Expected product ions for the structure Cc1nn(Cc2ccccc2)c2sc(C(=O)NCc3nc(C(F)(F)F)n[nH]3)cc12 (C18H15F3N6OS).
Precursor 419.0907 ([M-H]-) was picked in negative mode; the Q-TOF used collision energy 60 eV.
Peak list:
x = np.array([94.984, 135.002, 136.011, 161.008, 163.025, 165.040, 191.019, 227.065])
rel = np.array([4, 4, 100, 3, 10, 11, 20, 12])
CCS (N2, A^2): 206.1
